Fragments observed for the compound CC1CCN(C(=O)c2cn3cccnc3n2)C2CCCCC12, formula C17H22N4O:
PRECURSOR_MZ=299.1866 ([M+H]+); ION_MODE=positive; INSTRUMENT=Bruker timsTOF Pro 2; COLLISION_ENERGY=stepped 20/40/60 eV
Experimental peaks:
(91.030 4) (95.087 4)(C7H11+) (118.041 13)(C6H4N3+) (146.036 95)(C7H4N3O+) (163.062 20)(C7H7N4O+) (164.051 4) (175.062 18)(C8H7N4O+) (299.188 100)(C17H23N4O+).
CCS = 173.0
